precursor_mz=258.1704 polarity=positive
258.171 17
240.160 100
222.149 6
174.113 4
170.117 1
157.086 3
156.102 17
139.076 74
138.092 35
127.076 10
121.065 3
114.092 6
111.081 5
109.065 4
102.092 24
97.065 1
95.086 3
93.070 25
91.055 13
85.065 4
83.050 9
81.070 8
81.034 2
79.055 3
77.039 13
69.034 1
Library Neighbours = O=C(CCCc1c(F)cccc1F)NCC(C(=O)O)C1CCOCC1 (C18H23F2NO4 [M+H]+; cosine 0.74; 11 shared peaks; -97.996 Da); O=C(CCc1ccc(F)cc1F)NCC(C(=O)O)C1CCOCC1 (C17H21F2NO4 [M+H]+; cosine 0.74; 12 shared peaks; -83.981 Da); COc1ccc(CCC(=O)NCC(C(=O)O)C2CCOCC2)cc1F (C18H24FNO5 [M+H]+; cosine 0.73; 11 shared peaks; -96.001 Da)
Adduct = [M+H]+
Formula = C13H23NO4
Fragments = 240.160 C13H22NO3+; 156.102 C8H14NO2+; 139.076 C8H11O2+; 138.092 C8H12NO+; 102.092 C5H12NO+; 93.070 C7H9+; 91.055 C7H7+; 77.039 C6H5+
Smiles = C(=O)(NCC(CC1CCOC1)C(=O)O)C(C)(C)C
Name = 3-(2,2-dimethylpropanamido)-2-[(oxolan-3-yl)methyl]propanoic acid
Instrument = Bruker timsTOF Pro 2
Collision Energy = 20/40/60 eV combined
